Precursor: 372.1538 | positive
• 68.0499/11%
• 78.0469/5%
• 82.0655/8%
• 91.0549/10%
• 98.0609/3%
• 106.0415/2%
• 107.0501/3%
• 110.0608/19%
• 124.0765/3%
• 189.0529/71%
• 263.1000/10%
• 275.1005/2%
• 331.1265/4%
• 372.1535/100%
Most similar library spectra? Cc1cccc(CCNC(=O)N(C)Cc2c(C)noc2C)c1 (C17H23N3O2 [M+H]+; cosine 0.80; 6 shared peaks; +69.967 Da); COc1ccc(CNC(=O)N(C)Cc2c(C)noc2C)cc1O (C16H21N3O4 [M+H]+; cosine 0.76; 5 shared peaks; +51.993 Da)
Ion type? [M+H]+
Deduce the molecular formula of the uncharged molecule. C17H20F3N3O3
What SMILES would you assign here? Cc1noc(C)c1CN(C)C(=O)NCc1cccc(OCC(F)(F)F)c1
Compound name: 3-[(3,5-dimethyl-1,2-oxazol-4-yl)methyl]-3-methyl-1-{[3-(2,2,2-trifluoroethoxy)phenyl]methyl}urea
Instrument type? Bruker timsTOF Pro 2
Which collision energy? 20/40/60 eV combined
Collision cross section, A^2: 171.8
